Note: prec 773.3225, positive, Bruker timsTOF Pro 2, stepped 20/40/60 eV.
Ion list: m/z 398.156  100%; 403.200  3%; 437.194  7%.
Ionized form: [2M+Na]+
Formula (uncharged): C18H24F3NO4
